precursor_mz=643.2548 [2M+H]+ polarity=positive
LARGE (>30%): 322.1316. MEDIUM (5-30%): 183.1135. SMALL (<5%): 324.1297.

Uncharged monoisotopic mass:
321.1244
Which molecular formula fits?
C16H20ClN3O2
Main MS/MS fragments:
322.1316 C16H21ClN3O2+, 183.1135 C9H15N2O2+
Structure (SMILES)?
CN(C(=O)C1CC(=O)N(c2ccccc2Cl)C1)C1CCNC1
Instrument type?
Bruker timsTOF Pro 2
Which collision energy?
40 eV
CCS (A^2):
242.1
